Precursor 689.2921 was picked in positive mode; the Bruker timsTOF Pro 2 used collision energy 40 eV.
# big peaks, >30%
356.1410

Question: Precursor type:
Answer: [2M+Na]+
Question: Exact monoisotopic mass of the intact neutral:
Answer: 333.1511
Question: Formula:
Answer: C17H23N3O2S
Question: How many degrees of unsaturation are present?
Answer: 8
